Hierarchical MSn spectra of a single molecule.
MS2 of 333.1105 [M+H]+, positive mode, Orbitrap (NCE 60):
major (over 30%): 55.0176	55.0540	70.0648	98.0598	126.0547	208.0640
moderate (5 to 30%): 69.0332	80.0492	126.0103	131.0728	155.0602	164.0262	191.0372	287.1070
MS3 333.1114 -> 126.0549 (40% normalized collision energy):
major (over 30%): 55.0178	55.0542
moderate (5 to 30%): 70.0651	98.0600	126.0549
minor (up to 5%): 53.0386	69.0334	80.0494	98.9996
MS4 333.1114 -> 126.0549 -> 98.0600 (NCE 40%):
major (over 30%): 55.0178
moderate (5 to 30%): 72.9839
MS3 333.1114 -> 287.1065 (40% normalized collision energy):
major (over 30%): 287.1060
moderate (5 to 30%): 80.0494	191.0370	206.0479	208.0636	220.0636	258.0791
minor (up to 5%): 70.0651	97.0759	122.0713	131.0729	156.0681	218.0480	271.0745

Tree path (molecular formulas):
C16H18ClN4O2+ -(C10H10ClN3)-> C6H8NO2+ -(CO)-> C5H8NO+
C16H18ClN4O2+ -(CH2O2)-> C15H16ClN4+
What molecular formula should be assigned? C16H17ClN4O2
Which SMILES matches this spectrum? c1cc(-n2cc(C)c(NC(=O)C3CCNC(=O)C3)n2)ccc1Cl
